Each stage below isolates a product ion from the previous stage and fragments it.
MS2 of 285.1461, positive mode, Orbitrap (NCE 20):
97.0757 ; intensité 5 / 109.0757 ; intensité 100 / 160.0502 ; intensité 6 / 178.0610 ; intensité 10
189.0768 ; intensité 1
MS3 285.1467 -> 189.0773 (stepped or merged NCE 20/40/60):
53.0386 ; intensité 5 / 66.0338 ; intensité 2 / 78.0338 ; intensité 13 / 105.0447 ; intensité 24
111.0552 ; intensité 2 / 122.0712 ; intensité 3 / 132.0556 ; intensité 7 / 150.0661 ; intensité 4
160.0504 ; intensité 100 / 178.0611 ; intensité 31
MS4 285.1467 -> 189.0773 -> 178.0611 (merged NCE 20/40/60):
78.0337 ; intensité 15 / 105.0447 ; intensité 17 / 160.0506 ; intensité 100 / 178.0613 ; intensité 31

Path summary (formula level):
C14H17N6O+ -(C5H8N2)-> C9H9N4O+
{"adduct": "[M+H]+", "formula": "C14H16N6O", "smiles": "Cc1ccn2ncc(C(=O)NCc3cnn(C)c3C)c2n1"}
